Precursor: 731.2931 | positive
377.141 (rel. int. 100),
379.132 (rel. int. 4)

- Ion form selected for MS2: [2M+Na]+
- Calc. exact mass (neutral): 354.1514
- Write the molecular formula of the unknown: C19H22N4OS
- MS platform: Bruker timsTOF Pro 2
- CE: 20 eV
- Collision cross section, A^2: 262.6
